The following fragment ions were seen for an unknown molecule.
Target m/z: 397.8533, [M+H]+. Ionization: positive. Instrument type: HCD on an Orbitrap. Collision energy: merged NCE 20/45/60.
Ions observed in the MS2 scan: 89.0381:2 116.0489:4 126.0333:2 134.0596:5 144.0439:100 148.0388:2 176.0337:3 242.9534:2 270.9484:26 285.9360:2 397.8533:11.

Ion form [M+H]+; neutral M computed as 397.8533 - 1.0073 = 396.8460.
Allowing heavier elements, C9H5I2NO fits at -0.1 ppm (RDBE 7).
Product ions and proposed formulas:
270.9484 C9H6INO+, loss of an iodine radical (I)
144.0439 C9H6NO+, loss of I2
116.0489 C8H6N+, loss of CI2O
Assign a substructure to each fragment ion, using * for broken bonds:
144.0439 *c1cc(*)c2cccnc2c1O
Identified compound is iodoquinol; C9H5I2NO; Oc1c(I)cc(I)c2cccnc12
Q: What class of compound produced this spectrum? Haloquinolines
